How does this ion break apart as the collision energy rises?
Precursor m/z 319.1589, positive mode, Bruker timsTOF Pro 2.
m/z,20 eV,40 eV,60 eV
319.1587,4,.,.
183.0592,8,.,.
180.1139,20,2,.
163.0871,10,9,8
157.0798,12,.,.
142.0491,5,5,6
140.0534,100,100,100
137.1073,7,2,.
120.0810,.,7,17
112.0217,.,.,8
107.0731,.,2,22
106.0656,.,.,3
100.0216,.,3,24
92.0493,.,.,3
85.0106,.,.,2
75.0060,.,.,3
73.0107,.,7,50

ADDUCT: [M+H]+
FORMULA: C16H22N4OS
SMILES: Cc1ccc(CCNC(=O)NC(C)(C)c2ncc(C)s2)cn1
